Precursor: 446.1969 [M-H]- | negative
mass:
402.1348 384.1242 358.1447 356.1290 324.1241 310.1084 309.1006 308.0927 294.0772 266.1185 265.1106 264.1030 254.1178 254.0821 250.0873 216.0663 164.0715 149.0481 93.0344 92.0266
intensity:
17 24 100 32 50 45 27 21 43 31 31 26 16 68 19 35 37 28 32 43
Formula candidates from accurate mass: C19H30F5NO5 (-0.5 ppm), C27H29NO5 (-0.9 ppm), C17H31Cl2N9O (+2.9 ppm); 73 CHNOPSFCl formulas within 5 ppm. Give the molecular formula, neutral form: C27H29NO5. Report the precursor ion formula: C27H28NO5-. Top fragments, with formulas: 358.1447 C23H20NO3-; 324.1241 C19H18NO4-; 254.0821 C15H12NO3-. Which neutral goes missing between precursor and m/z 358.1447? C4H8O2. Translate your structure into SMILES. CCOc1ccc(C2C(C(=O)OC)=C(C)NC3=C2C(=O)CC(c2ccc(OC)cc2)C3)cc1. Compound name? methyl 4-(4-ethoxyphenyl)-7-(4-methoxyphenyl)-2-methyl-5-oxo-1,4,5,6,7,8-hexahydroquinoline-3-carboxylate. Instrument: Orbitrap ID-X. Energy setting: 60% (normalized).
